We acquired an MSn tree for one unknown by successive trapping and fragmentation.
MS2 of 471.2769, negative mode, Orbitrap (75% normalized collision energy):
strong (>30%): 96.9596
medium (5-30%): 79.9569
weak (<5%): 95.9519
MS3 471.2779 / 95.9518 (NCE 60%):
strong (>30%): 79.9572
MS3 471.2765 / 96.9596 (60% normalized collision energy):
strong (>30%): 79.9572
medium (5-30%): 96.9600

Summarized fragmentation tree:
C25H43O6S-, minus C25H43O2 gives O4S-
C25H43O6S-, minus C25H42O2 gives HO4S-
Q: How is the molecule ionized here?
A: [M-H]-
Q: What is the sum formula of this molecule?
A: C25H44O6S
Q: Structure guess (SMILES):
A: CCC1C(O)C2C3CCC(C(C)CCOS(=O)(=O)O)C3(C)CCC2C2(C)CCC(O)CC12
